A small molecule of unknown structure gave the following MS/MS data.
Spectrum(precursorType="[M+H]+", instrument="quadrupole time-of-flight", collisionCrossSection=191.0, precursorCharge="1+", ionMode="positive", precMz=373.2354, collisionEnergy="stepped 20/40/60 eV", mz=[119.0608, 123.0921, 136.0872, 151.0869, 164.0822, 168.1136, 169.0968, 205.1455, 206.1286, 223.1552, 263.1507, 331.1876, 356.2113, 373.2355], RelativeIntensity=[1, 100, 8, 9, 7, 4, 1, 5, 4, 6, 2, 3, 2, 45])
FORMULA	C19H28N6O2
SMILES	C1(NC(=O)Cc2c(C)nn(C)c2C)CCC(=O)NC1c1ccnn1C(C)C
